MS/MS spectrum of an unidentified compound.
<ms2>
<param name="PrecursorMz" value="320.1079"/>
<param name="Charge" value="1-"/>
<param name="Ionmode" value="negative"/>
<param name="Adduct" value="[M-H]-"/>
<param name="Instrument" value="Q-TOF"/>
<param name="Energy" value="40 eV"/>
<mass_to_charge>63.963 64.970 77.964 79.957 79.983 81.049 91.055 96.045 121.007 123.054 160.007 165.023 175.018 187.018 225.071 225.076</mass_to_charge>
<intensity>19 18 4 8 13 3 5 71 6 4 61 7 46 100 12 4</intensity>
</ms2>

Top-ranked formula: C15H19N3O3S. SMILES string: Cc1noc(C)c1S(=O)(=O)NC1CNCC1c1ccccc1.
